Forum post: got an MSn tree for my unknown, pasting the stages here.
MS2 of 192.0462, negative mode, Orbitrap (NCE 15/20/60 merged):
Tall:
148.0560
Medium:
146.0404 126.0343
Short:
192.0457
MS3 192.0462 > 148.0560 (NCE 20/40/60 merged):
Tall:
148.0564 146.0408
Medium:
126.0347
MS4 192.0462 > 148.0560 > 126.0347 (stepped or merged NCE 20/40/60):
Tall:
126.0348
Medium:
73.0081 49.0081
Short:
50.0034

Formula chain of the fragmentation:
C10H7FNO2- -(CO2)-> C9H7FN- -(FH3)-> C9H4N-
1. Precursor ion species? [M-H]-
2. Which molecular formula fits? C10H8FNO2
3. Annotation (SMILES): c1[nH]c2cc(F)ccc2c1CC(=O)O
4. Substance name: 6-Fluoroindole-3-acetic acid
